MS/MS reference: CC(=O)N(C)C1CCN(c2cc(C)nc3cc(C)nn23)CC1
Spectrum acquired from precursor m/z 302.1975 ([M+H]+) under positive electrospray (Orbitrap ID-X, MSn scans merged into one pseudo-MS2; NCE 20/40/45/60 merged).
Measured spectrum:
67.0541 : 5; 70.0650 : 46; 112.0756 : 12; 140.1069 : 40; 148.0869 : 3; 175.0979 : 21; 229.1450 : 9; 302.1981 : 100
